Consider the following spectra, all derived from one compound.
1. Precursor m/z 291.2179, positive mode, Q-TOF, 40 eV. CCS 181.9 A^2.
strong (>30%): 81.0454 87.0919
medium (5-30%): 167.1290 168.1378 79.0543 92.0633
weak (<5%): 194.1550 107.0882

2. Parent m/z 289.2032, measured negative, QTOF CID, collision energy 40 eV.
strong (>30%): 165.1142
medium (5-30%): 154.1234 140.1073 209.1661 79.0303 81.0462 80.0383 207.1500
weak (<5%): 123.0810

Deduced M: 290.2106 from 291.2179 as [M+H]+, 290.2105 from 289.2032 as [M-H]-.
formula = C16H26N4O
fragments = from the [M-H]- precursor, 209.1661 C12H21N2O-, 165.1142 C8H13N4-, 154.1234 C9H16NO-, 140.1073 C8H14NO-, 79.0303 C4H3N2-
name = 3-cyclopentyl-1-{4-[(1H-imidazol-4-yl)methyl]piperazin-1-yl}propan-1-one
smiles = O=C(CCC1CCCC1)N1CCN(Cc2c[nH]cn2)CC1
